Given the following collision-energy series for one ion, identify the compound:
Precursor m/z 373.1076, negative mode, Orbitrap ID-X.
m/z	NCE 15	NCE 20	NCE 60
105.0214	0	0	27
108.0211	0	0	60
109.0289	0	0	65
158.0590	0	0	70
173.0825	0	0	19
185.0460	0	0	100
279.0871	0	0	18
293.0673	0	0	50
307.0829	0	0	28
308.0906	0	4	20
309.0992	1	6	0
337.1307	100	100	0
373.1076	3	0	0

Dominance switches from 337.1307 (C18H17N4O3-) to 185.0460 (C9H5N4O-) across the collision energy range.
Q: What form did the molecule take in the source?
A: [M+Cl]-
Q: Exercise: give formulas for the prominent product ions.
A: 337.1307 C18H17N4O3-; 308.0906 C16H12N4O3-; 307.0829 C16H11N4O3-; 293.0673 C15H9N4O3-; 279.0871 C15H11N4O2-; 185.0460 C9H5N4O-; 158.0590 C8H6N4-
Q: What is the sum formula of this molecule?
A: C18H18N4O3
Q: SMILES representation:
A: CCOc1ccc(C(=O)Nc2cccc(-c3ncn[nH]3)c2)cc1OC
